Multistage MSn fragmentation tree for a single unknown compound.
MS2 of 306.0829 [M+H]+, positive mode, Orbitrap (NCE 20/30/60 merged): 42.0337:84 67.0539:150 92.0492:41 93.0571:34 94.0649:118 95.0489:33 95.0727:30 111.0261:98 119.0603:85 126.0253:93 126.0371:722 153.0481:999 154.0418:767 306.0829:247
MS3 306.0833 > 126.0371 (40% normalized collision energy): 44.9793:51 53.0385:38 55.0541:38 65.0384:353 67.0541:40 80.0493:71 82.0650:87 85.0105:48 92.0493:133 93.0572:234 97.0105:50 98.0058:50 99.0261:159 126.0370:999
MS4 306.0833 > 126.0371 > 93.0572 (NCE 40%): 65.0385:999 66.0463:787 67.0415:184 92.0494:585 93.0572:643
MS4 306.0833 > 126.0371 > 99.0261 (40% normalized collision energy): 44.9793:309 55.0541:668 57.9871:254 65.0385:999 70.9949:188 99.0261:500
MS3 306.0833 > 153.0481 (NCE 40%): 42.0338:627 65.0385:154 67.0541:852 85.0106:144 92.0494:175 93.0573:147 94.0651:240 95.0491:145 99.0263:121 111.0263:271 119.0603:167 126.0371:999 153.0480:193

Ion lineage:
C15H17ClN3S+ -(C9H9ClN2)-> C6H8NS+ -(HS)-> C6H7N+
C15H17ClN3S+ -(C9H9ClN2)-> C6H8NS+ -(CHN)-> C5H7S+
C15H17ClN3S+ -(C8H8ClN)-> C7H9N2S+
Molecular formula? C15H16ClN3S
Canonical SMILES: CC(=NNc1nc2c(s1)CCCC2)c1ccc(Cl)cc1
Name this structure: 4,5,6,7-tetrahydro-1,3-benzothiazol-2(3H)-one [1-(4-chlorophenyl)ethylidene]hydrazone
